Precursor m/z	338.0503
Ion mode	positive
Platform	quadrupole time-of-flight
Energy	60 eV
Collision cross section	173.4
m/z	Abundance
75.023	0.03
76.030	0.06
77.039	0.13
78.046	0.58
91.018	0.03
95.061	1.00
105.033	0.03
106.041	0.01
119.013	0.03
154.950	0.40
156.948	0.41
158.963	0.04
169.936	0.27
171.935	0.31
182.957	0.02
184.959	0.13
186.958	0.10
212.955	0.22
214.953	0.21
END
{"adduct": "[M+H]+", "formula": "C14H16BrN3O2", "fragments": "154.950 C6H4Br+, 95.061 C5H7N2+, 78.046 C6H6+", "rdbe": "8", "groups": "amide, methoxy, benzene ring, imidazole, aryl bromide", "smiles": "COc1ccc(C(=O)N(C)Cc2nccn2C)cc1Br"}
